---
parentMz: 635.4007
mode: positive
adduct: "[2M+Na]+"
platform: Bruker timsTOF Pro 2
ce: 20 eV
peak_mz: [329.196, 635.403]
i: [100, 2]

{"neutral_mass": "306.2056", "formula": "C16H26N4O2", "fragments": "329.196 C16H26N4NaO2+"}
